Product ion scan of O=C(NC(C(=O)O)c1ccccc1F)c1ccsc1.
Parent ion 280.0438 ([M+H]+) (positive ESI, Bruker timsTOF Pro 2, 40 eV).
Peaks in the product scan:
strong (>30%): 110.991
medium (5-30%): 82.996 [C4H3S+] 112.987 124.056 [C7H7FN+]
CCS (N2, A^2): 156.0
